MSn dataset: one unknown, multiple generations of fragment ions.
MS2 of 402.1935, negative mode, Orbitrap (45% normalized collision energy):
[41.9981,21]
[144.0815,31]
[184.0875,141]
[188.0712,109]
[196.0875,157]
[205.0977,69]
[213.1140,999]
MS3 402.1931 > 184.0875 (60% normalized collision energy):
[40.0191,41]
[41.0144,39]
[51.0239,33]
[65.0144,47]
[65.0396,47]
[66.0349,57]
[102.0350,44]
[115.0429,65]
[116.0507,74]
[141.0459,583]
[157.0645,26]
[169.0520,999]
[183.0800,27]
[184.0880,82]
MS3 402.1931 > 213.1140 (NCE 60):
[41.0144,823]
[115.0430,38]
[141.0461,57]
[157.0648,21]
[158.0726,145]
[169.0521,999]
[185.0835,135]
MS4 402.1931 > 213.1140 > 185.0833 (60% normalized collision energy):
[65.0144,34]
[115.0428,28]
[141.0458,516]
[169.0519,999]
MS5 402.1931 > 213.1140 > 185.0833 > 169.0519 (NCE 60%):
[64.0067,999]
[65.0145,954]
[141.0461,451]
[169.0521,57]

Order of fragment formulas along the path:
C23H24N5O2- -(C12H14N2O2)-> C11H10N3-
C23H24N5O2- -(C11H11NO2)-> C12H13N4- -(C2H4)-> C10H9N4- -(CH4)-> C9H5N4-
Question: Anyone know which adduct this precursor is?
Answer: [M-H]-
Question: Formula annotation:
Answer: C23H25N5O2
Question: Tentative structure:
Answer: c1ccccc1-c1n[nH]c(C2CCCN2C(=O)CNC(=O)c2cc(C)cc(C)c2)n1
Question: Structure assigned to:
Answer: 3,5-dimethyl-N-{2-oxo-2-[2-(3-phenyl-1H-1,2,4-triazol-5-yl)pyrrolidin-1-yl]ethyl}benzamide
